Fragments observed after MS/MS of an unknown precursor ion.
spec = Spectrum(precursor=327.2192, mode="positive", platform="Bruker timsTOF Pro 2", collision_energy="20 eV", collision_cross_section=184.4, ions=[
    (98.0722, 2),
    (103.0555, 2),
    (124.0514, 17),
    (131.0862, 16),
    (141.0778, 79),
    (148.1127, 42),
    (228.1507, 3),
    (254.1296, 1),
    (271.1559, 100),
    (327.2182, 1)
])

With [M+H]+ as the ion type, we get M = 327.2192 - 1.0073 = 326.2119.
Mass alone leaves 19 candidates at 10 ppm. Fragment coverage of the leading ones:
C16H27FN4O2 +0.4 ppm, 60%
C19H26N4O +3.9 ppm, 99%
C9H24F2N10O +5.1 ppm, 62%
C12H23FN10 +8.6 ppm, 61%
C19H26N4O explains the most fragment signal, so it is taken as the formula (+3.9 ppm, 9 rings plus double bonds).
Annotated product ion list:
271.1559 C15H19N4O+, loss of butene (C4H8)
148.1127 C10H14N+, loss of C9H13N3O
141.0778 C5H9N4O+, loss of C14H18
131.0862 C10H11+, loss of C9H16N4O
124.0514 C5H6N3O+, loss of C14H21N
Rough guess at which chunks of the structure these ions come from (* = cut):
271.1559 *n1nc(C)cc1NC(=O)NCC1(c2ccccc2)CC1
148.1127 *NCC1(c2ccccc2)CC1
141.0778 *NC(=O)Nc1cc(C)nn1*
131.0862 *CC1(c2ccccc2)CC1
We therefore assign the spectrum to Cc1cc(NC(=O)NCC2(c3ccccc3)CC2)n(C(C)(C)C)n1, a compound of formula C19H26N4O.
